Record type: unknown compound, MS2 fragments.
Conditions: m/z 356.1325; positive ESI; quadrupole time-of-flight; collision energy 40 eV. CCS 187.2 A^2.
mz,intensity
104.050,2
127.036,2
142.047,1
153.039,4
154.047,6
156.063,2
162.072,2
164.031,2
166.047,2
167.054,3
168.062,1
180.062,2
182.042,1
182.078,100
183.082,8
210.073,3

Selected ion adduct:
[M+H]+
Molecular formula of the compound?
C18H15F2N5O
Give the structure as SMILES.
CC(C(=O)N1CCc2c(F)cc(F)cc21)n1nnc(-c2ccccc2)n1
